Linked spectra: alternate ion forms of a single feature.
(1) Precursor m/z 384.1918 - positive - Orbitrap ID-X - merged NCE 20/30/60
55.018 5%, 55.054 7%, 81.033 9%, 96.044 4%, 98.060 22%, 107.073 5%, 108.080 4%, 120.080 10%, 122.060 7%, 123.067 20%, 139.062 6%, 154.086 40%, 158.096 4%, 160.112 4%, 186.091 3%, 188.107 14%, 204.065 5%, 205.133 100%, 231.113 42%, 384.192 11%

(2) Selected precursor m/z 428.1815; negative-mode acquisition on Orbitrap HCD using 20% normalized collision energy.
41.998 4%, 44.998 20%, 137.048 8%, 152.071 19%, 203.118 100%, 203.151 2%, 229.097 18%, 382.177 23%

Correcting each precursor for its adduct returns 383.1845 from 384.1918 as [M+H]+; 383.1833 from 428.1815 as [M+HCOO]-.
Question: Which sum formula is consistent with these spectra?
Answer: C21H25N3O4
Question: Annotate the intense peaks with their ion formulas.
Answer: from the [M+HCOO]- precursor, 382.177 C21H24N3O4-; 229.097 C13H13N2O2-; 203.118 C12H15N2O-; 152.071 C8H10NO2-; 137.048 C7H7NO2-
Question: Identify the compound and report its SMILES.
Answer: C(=O)(NCC1CC(=O)N(c2ccc(C)cc2)C1)Nc1ccc(OC)c(OC)c1
